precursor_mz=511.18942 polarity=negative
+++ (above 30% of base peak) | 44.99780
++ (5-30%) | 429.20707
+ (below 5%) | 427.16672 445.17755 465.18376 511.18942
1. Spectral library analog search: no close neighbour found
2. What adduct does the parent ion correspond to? [M+HCOO]-
3. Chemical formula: C25H32ClFO5
4. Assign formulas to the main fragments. 465.18376 C25H31ClFO5-, 445.17755 C25H30ClO5-, 429.20707 C25H30FO5-, 44.99780 CHO2-
5. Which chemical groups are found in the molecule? ester; ketone; alcohol; steroid-type tetracycle
6. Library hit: Clobetasol propionate
7. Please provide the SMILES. CCC(=O)OC1(C(=O)CCl)C(C)CC2C3CCC4=CC(=O)C=CC4(C)C3(F)C(O)CC21C
8. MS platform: Orbitrap ID-X
9. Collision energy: NCE 20%
